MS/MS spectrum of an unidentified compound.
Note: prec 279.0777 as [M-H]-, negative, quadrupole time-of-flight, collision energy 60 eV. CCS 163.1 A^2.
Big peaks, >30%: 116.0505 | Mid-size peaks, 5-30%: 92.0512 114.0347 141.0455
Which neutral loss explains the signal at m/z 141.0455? C7H6O3. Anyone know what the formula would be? C16H12N2O3. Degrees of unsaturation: 12. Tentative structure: O=C(O)c1cccc(NC(=O)c2cccc3cc[nH]c23)c1. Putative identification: 3-(1H-indole-7-amido)benzoic acid.
